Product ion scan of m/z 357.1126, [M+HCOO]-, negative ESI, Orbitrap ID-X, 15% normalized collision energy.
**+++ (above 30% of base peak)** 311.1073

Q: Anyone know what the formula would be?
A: C14H20N2O4S
Q: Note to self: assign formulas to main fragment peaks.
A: 311.1073 C14H19N2O4S-
Q: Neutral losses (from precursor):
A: CH2O2 (formic acid from the adduct) to 311.1073
Q: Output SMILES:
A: O=S(N)(=O)c1cc(C)c(C)c(C(=O)NCC2CCCO2)c1
